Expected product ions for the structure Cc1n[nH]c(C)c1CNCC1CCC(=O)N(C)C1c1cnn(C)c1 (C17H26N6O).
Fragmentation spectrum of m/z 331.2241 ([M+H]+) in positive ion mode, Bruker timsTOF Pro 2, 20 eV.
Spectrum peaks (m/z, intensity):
109.077 <999> C6H9N2+
194.129 <549> C10H16N3O+
206.130 <170> C11H16N3O+
223.158 <184>
Collision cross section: 199.7
